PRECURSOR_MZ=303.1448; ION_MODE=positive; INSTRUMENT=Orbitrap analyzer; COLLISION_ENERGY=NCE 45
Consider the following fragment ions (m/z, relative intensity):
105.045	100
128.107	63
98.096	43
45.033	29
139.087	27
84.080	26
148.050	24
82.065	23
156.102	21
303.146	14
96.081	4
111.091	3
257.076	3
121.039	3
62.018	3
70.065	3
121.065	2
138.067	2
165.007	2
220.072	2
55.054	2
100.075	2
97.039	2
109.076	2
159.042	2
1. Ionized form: [M+H]+
2. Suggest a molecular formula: C15H18N4O3
3. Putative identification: 2-METHOXY-1-{2-[3-(PYRIDIN-3-YL)-1,2,4-OXADIAZOL-5-YL]PIPERIDIN-1-YL}ETHAN-1-ONE
4. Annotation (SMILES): COCC(=O)N1CCCCC1c1nc(-c2cccnc2)no1
